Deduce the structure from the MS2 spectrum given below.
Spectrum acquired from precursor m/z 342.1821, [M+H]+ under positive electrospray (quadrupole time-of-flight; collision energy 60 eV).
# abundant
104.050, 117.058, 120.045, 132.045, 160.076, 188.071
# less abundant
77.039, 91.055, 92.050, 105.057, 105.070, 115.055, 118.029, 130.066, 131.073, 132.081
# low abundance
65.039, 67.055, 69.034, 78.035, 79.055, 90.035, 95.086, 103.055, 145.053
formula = C19H23N3O3
name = 1-{4-[3-(2,2-dimethyloxan-4-yl)-1,2,4-oxadiazol-5-yl]phenyl}pyrrolidin-2-one
smiles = CC1(C)CC(c2noc(-c3ccc(N4CCCC4=O)cc3)n2)CCO1
